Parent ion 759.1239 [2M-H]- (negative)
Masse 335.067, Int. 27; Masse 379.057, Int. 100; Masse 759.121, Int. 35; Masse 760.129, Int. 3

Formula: C14H15F3N2O5S
Instrument: Bruker timsTOF Pro 2
Collision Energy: 20 eV
Ccs: 246.2
